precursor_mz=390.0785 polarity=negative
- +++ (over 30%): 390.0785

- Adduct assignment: [M-H]-
- what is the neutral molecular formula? C16H22ClNO6S
- Instrument: Orbitrap ID-X
- Collision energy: NCE 20%
